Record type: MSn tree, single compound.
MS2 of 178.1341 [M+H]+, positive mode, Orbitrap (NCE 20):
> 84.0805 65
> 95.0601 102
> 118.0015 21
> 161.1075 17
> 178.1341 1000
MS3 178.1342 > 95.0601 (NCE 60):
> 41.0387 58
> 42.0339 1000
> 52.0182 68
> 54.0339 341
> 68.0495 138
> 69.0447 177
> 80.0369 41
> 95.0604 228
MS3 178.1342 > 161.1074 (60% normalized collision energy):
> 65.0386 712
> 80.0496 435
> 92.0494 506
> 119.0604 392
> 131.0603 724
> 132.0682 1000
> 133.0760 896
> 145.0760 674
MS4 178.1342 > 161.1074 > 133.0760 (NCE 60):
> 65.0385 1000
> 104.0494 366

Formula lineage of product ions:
C10H16N3+ -(C5H9N)-> C5H7N2+
C10H16N3+ -(H3N)-> C10H13N2+ -(C2H4)-> C8H9N2+
FORMULA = C10H15N3
CLASS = Organonitrogen compounds / Amines
SMILES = C1CCCCN1c1nccnc1C
NAME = Modaline
